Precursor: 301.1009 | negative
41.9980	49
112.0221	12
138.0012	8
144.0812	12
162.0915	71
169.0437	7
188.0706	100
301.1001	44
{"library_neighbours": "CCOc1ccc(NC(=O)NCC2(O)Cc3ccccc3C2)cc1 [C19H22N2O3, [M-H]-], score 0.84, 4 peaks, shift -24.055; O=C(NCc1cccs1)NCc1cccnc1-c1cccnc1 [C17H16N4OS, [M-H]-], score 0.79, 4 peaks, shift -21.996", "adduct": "[M-H]-", "formula": "C16H18N2O2S", "fragments": "188.0706 C11H10NO2-; 162.0915 C10H12NO-; 41.9980 CNO-", "groups": "alcohol; urea; benzene ring; thiophene", "smiles": "s1cccc1CNC(=O)NCC1(O)CCc2ccccc21", "instrument": "Orbitrap ID-X", "collision_energy": "20% (normalized)"}
